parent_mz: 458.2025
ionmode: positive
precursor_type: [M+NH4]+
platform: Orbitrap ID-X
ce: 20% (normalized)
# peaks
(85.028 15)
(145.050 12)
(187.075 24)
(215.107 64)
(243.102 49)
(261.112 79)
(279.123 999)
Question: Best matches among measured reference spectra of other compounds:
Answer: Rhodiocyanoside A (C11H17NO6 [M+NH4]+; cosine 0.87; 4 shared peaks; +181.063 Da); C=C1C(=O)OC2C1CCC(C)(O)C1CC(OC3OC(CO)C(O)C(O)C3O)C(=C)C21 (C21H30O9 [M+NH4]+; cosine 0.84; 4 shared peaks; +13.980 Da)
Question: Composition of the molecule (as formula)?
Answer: C21H28O10
Question: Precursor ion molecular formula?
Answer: C21H32NO10+
Question: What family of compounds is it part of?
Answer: Organooxygen compounds / Carbohydrates and carbohydrate conjugates
Question: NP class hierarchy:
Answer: Terpenoids > Sesquiterpenoids
Question: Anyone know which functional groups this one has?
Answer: lactone, ketone, alcohol, glycoside
Question: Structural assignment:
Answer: CC1=C2C(=O)C=C(COC3OC(CO)C(O)C(O)C3O)C2C2OC(=O)C(C)C2C(O)C1
Question: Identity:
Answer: Cichorioside B
Question: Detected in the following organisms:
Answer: Cichorium intybus, Cichorium endivia, Mulgedium pulchellum, among others
